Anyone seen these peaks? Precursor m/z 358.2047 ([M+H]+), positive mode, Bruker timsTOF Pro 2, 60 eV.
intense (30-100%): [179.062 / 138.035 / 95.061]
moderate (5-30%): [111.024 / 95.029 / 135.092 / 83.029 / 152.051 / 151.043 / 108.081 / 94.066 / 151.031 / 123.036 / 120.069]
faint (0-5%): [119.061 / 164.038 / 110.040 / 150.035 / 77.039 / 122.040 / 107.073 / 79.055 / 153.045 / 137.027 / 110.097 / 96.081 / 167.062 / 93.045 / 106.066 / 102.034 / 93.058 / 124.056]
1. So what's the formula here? C19H24FN5O
2. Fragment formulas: 179.062 C9H8FN2O+; 138.035 C7H5FNO+; 135.092 C8H11N2+; 108.081 C7H10N+; 95.061 C5H7N2+
3. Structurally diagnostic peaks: 77.039 = phenyl
4. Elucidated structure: CN(CC1CCCN(C)C1c1cnn(C)c1)c1nc2cc(F)ccc2o1
